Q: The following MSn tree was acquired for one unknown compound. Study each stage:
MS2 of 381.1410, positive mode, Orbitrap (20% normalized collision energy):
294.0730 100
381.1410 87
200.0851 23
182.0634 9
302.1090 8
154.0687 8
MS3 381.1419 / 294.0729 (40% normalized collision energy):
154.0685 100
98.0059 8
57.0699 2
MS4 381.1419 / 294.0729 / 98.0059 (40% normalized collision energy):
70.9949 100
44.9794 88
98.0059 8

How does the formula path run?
C17H25N4O2S2+, minus C4H9NO gives C13H16N3OS2+, minus C9H12N2OS gives C4H4NS+
Ion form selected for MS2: [M+H]+
Formula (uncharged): C17H24N4O2S2
Structure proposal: C1CN(Cc2csc(NC(=O)Cc3csc(C(C)(C)C)n3)n2)CCO1
